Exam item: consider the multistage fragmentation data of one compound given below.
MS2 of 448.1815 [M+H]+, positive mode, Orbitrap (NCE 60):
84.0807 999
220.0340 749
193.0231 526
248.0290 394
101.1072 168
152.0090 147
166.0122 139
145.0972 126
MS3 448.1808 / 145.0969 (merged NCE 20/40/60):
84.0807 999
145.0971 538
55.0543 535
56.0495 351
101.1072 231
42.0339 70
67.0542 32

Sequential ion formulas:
C21H27FN5O3S+, minus C15H14FN3OS gives C6H13N2O2+
Formula	C21H26FN5O3S
Smiles	CC(C)(C)OC(=O)NC1CCN(C(c2cccc(F)c2)c2sc3ncnn3c2O)CC1
